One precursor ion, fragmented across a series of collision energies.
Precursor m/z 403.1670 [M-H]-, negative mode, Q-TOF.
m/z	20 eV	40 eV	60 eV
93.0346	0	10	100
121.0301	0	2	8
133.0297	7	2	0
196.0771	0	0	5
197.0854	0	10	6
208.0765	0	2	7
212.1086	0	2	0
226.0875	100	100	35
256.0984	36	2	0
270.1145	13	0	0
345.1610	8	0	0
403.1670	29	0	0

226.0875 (C14H12NO2-) rules the low-energy spectrum, and 93.0346 (C6H5O-) rules the high-energy one.
State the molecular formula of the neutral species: C24H24N2O4. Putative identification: N-benzyl-2-{[(2-methoxy-5-methylphenyl)carbamoyl]methoxy}benzamide. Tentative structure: COc1ccc(C)cc1NC(=O)COc1ccccc1C(=O)NCc1ccccc1.
